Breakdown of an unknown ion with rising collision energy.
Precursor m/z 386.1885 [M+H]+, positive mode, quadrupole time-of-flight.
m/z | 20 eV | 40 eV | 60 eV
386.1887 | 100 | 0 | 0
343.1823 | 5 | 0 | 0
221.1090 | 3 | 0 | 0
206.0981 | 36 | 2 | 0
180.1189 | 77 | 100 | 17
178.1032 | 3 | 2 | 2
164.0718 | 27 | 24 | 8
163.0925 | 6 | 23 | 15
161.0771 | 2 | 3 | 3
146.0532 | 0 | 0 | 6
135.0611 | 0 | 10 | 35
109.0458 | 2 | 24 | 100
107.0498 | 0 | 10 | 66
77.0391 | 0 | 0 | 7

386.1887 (C21H25FN3O3+) is most intense at low collision energy but is overtaken by 109.0458 (C7H6F+) at high collision energy.
{"fragments": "206.0981 C12H13FNO+, 180.1189 C11H15FN+, 163.0925 C11H12F+, 135.0611 C9H8F+, 109.0458 C7H6F+", "formula": "C21H24FN3O3", "smiles": "C(NC(=O)N1CCC(Cc2ccc(F)cc2)C1)c1cccc(OCC(N)=O)c1"}
